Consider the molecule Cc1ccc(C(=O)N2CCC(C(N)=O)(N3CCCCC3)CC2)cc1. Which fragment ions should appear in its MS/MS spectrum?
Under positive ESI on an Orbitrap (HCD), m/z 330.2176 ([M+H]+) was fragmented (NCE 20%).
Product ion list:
#M/Z	relative abundance
84.0804	0.04
98.0961	0.07
109.0758	0.52
119.0490	0.11
150.1275	0.03
167.1540	0.03
200.1075	0.04
215.1182	0.17
221.1644	0.04
245.1284	0.04
285.1967	0.91
330.2180	1.00
